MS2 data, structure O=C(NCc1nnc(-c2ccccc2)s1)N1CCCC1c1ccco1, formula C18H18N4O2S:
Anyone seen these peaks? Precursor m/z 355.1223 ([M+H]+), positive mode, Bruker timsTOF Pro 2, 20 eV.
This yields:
70.066=21 [C4H8N+], 121.066=104 [C8H9O+], 138.092=326 [C8H12NO+], 163.033=29 [C8H7N2S+], 164.072=79 [C9H10NO2+], 175.033=189 [C9H7N2S+], 192.060=999 [C9H10N3S+], 194.056=56, 218.039=334 [C10H8N3OS+], 355.123=82 [C18H19N4O2S+]
